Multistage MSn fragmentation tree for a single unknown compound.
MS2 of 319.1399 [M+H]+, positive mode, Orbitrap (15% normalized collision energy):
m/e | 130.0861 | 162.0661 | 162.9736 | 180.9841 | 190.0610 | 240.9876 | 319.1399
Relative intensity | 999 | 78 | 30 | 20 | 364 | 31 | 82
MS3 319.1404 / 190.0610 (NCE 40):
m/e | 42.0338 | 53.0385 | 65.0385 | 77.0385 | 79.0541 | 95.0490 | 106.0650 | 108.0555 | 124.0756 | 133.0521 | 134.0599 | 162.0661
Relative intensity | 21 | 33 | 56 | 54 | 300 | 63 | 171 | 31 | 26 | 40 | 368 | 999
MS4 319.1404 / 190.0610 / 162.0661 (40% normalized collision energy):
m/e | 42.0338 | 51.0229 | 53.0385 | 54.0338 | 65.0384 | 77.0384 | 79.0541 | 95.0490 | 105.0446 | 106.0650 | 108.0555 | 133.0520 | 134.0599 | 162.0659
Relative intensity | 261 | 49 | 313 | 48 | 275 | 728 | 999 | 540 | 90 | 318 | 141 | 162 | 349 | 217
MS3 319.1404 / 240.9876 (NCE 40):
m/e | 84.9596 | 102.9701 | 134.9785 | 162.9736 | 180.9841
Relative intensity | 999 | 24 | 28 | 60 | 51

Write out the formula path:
C15H19N4O4+, minus C6H11NO2 gives C9H8N3O2+, minus CO gives C8H8N3O+
Question: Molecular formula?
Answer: C15H18N4O4
Question: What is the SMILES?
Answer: Cc1nc2cc[nH]n2c(=O)c1CC(=O)N1CCCC(C(=O)O)C1
